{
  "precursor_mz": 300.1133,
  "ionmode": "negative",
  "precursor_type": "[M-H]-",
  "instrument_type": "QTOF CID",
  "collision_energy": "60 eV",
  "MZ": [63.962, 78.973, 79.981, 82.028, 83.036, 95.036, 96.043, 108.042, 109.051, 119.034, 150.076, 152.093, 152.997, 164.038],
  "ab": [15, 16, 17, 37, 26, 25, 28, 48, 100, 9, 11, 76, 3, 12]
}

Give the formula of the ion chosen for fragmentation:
C11H18N5O3S-
What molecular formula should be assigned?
C11H19N5O3S
Which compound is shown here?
1-[(oxolan-3-yl)methanesulfonyl]-4-(1H-1,2,4-triazol-3-yl)piperazine
Enter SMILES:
O=S(=O)(CC1CCOC1)N1CCN(c2nc[nH]n2)CC1
